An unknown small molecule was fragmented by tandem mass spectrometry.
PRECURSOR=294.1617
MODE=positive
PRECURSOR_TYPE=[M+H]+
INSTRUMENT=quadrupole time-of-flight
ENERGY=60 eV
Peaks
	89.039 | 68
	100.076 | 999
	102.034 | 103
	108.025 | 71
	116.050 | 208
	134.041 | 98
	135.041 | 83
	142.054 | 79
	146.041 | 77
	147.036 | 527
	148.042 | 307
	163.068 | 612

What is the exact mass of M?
293.1540
For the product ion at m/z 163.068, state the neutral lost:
C6H13NO2
Which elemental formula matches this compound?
C15H20FN3O2
Q: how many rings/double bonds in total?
7
Proposed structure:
CN(CC(O)CN1CCOCC1)c1ccc(C#N)cc1F
